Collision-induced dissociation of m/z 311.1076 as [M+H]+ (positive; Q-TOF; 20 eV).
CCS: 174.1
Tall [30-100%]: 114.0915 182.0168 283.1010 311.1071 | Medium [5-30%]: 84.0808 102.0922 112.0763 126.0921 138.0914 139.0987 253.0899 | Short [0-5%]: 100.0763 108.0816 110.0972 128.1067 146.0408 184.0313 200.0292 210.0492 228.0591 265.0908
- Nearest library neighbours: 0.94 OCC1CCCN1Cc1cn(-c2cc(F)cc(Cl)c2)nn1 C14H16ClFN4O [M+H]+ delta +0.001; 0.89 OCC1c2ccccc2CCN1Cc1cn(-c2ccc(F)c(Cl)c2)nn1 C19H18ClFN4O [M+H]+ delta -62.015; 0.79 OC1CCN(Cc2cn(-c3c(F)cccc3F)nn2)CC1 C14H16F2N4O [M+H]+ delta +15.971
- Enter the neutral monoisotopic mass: 310.0997
- Possible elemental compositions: C14H16ClFN4O (+2.1 ppm), C12H12F2N6O2 (+4.3 ppm), C11H19F5O2S (-7.3 ppm), C17H12F2N4 (-8.6 ppm); 53 CHNOPSFCl formulas within 10 ppm
- Formula: C14H16ClFN4O
- Write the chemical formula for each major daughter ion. 184.0313 C10H3FN3+; 114.0915 C6H12NO+; 112.0763 C6H10NO+; 102.0922 C5H12NO+; 84.0808 C5H10N+
- Enter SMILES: OCC1CCCN1Cc1cn(-c2ccc(F)c(Cl)c2)nn1
